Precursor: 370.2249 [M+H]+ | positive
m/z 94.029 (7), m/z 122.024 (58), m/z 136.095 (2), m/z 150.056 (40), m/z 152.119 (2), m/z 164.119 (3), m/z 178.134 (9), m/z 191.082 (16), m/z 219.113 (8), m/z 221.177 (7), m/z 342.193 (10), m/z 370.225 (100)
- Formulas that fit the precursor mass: C14H33Cl2N7 (+0.5 ppm), C20H27N5O2 (+3.1 ppm), C14H32ClN5O4 (+9.0 ppm); 34 CHNOPSFCl formulas within 10 ppm
- Give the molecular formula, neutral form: C20H27N5O2
- Key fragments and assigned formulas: 342.193 C18H24N5O2+, 191.082 C10H11N2O2+, 178.134 C10H16N3+, 150.056 C8H8NO2+, 122.024 C6H4NO2+
- Translate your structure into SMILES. CCOc1ccc(C(=O)N2CCN(c3cc(C)nc(C(C)C)n3)CC2)cn1
- MS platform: Bruker timsTOF Pro 2
- Which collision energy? stepped 20/40/60 eV
- CCS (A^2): 198.6
